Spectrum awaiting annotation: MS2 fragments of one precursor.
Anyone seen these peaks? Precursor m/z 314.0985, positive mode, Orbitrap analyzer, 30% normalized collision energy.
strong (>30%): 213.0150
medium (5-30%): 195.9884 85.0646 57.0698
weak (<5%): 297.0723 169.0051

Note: [M+H]+ assumed; M = 314.0985 - 1.0073 = 313.0912 Da.
formula_candidates=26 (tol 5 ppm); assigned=C13H19N3O2S2; error=-2.1 ppm; rdbe=6
Working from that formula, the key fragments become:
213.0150 C8H9N2OS2+, loss of C5H11NO
195.9884 C8H6NOS2+, loss of C5H14N2O
85.0646 C5H9O+, loss of C8H11N3OS2
57.0698 C4H9+, loss of C9H11N3O2S2; butyl cation
Product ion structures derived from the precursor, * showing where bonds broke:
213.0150 *C(=S)Nc1sc(C)c(C)c1C(N)=O
195.9884 *C(=O)c1c(NC(*)=S)sc(C)c1C
85.0646 *C(=O)CC(C)C
57.0698 *CC(C)C
Result: 4,5-dimethyl-2-{[(3-methylbutanoyl)carbamothioyl]amino}thiophene-3-carboxamide | C13H19N3O2S2 | Cc1sc(NC(=S)NC(=O)CC(C)C)c(C(N)=O)c1C
